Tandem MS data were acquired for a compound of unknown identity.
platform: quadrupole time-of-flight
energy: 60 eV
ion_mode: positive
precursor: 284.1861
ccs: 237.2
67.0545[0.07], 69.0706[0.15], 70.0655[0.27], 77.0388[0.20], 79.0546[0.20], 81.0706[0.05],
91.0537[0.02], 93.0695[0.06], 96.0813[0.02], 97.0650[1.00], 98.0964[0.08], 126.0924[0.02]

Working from [M+H]+: M = 284.1861 - 1.0073 = 283.1788 Da.
11 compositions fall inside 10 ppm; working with C15H25NO4 (+1.6 ppm; RDBE 4).
MS2 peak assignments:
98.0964 C6H12N+, loss of C9H14O4
97.0650 C6H9O+, loss of C9H17NO3
79.0546 C6H7+, loss of C9H19NO4
77.0388 C6H5+, loss of C9H21NO4
70.0655 C4H8N+, loss of C11H18O4
69.0706 C5H9+, loss of C10H17NO4
67.0545 C5H7+, loss of C10H19NO4
Assign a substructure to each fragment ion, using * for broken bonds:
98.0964 *C(C)CN(*)C1CC1
70.0655 *CN(*)C1CC1
Name: 3-[N-cyclopropyl-1-(2,4,5-trimethyloxolan-3-yl)formamido]-2-methylpropanoic acid; Formula: C15H25NO4; SMILES: CC(CN(C(=O)C1C(C)OC(C)C1C)C1CC1)C(=O)O
